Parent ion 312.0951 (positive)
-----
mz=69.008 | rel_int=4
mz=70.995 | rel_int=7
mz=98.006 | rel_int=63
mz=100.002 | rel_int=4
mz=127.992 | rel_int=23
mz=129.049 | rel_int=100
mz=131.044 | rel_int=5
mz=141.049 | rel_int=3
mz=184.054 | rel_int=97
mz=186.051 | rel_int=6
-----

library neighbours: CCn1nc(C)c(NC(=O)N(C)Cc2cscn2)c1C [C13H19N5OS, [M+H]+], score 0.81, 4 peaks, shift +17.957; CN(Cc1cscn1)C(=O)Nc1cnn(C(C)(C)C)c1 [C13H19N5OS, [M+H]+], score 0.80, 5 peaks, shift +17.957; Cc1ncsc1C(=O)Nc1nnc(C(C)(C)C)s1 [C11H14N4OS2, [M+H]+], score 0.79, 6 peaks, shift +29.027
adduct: [M+H]+
candidate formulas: C12H9N9O2 (-0.3 ppm), C12H17N5OS2 (+1.2 ppm), C7H9F4N9O (+3.9 ppm), C12H20ClFNO3P (+8.0 ppm); 50 CHNOPSFCl formulas within 10 ppm
formula: C12H17N5OS2
precursor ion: C12H18N5OS2+
fragments: 184.054 C7H10N3OS+, 141.049 C6H9N2S+, 129.049 C5H9N2S+, 127.992 C3H2N3OS+, 98.006 C4H4NS+, 69.008 C2HN2O+
smiles: CN(Cc1cscn1)C(=O)Nc1nnc(C(C)(C)C)s1
name: 1-(5-tert-butyl-1,3,4-thiadiazol-2-yl)-3-methyl-3-[(1,3-thiazol-4-yl)methyl]urea
instrument: Bruker timsTOF Pro 2
collision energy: 20/40/60 eV combined
ccs: 171.4
